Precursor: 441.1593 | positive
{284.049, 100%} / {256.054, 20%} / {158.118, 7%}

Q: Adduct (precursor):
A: [M+H]+
Q: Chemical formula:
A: C22H24N4O4S
Q: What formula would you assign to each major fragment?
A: 256.054 C13H10N3OS+, 158.118 C8H16NO2+
Q: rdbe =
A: 13
Q: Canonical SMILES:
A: CCOC(=O)C1CCN(C(=O)Cn2nc(C)c3sc(-c4ccccc4)nc3c2=O)CC1
Q: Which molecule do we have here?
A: ETHYL 1-(2-{7-METHYL-4-OXO-2-PHENYL-4H,5H-[1,3]THIAZOLO[4,5-D]PYRIDAZIN-5-YL}ACETYL)PIPERIDINE-4-CARBOXYLATE
Q: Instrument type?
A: Orbitrap ID-X
Q: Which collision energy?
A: 20% (normalized)
